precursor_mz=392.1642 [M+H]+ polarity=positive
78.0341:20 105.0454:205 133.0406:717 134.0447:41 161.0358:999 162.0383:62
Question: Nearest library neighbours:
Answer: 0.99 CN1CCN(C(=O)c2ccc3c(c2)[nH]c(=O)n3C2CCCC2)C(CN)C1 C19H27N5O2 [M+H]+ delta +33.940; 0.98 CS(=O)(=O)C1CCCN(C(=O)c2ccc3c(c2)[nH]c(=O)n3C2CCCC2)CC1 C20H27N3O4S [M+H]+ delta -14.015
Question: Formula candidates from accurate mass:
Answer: C17H19F2N7O2 (+0.2 ppm), C19H25N3O4S (+0.9 ppm), C12H22FN9O3S (+4.8 ppm), C15H18F5N7 (+6.5 ppm), C15H26F4NO4P (+8.6 ppm); 105 CHNOPSFCl formulas within 10 ppm
Question: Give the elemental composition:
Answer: C19H25N3O4S
Question: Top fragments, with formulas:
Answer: 161.0358 C8H5N2O2+; 133.0406 C7H5N2O+; 105.0454 C6H5N2+
Question: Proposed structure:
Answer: C1(n2c(=O)[nH]c3cc(C(=O)N4CCS(=O)(=O)CC(C)C4)ccc32)CCCC1
Question: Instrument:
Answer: Bruker timsTOF Pro 2
Question: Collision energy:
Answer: 60 eV
Question: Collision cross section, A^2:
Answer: 199.6
